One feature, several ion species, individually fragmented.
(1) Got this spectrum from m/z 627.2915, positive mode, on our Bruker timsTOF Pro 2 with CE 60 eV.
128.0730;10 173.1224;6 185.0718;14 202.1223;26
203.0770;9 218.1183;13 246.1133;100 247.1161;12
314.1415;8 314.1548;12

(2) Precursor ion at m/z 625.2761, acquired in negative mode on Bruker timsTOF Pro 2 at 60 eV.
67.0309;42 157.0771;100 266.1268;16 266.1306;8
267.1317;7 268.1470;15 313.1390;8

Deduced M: 313.1421 from 627.2915 as [2M+H]+; 313.1417 from 625.2761 as [2M-H]-.
FORMULA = C17H19N3O3
FRAGMENTS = from the [2M+H]+ precursor, 173.1224 C12H15N+, 128.0730 C6H10NO2+
SMILES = O=C(O)C1CCCCN1C(=O)c1ccc(Cn2ccnc2)cc1
